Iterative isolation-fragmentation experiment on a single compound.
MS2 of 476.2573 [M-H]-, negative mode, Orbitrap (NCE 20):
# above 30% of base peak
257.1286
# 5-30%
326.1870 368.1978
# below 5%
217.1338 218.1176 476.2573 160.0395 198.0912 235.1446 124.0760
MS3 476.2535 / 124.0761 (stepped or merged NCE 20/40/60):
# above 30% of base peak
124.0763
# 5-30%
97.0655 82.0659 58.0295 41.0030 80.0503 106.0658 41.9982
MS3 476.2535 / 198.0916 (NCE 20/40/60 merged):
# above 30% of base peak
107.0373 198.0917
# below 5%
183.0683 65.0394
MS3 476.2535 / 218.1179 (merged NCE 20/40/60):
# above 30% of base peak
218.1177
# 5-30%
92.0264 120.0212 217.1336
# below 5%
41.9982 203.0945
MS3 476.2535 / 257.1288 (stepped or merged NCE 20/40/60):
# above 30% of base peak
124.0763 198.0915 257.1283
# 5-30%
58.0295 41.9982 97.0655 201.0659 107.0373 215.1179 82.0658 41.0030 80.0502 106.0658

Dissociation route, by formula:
C28H34N3O4-, minus C21H24N2O3 gives C7H10NO-
C28H34N3O4-, minus C15H22N2O3 gives C13H12NO-
C28H34N3O4-, minus C15H18N2O2 gives C13H16NO2-
C28H34N3O4-, minus C13H17NO2 gives C15H17N2O2-
Formula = C28H35N3O4
Class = Benzene and substituted derivatives / Benzoic acids and derivatives
Smiles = c1cc(C(=O)N(C2CCCC2)C2(C(=O)NCc3ccccc3)CCN(C(C)=O)CC2)ccc1OC
Name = 1-ACETYL-N-BENZYL-4-(N-CYCLOPENTYL4-METHOXYBENZAMIDO)PIPERIDINE-4-CARBOXAMIDE
